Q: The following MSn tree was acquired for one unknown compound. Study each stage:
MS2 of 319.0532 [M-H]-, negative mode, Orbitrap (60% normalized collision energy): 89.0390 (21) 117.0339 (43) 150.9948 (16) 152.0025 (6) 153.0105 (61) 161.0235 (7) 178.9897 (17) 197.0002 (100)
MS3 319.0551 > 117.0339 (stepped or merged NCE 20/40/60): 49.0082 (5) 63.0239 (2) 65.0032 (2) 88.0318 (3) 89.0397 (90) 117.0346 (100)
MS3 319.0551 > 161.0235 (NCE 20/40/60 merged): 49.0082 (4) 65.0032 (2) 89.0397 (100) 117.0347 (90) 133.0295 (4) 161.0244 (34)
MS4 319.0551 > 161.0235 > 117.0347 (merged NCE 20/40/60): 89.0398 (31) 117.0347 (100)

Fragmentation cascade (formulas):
C17H13ClFO3- -(C9H8ClFO2)-> C8H5O-
C17H13ClFO3- -(C8H8ClF)-> C9H5O3- -(CO2)-> C8H5O-
Q: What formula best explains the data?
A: C17H14ClFO3
Q: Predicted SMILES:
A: O=C(C=Cc1ccc(Cl)c(O)c1)OCCc1ccc(F)cc1
Q: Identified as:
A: (E)-4-FLUOROPHENETHYL 3-(4-CHLORO-3-HYDROXYPHENYL)ACRYLATE
